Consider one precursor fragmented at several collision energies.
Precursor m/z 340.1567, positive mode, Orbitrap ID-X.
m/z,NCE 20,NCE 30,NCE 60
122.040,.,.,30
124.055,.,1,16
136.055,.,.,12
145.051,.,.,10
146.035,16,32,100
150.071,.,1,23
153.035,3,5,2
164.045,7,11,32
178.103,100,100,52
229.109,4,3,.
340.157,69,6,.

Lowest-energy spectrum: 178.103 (C11H13FN+) on top. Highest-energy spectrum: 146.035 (C7H4N3O+) on top.
Question: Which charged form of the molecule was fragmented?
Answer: [M+H]+
Question: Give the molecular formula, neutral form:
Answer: C18H18FN5O
Question: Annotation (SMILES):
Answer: O=C(NC1CCCN(c2ccccc2F)C1)c1cnn2cccnc12
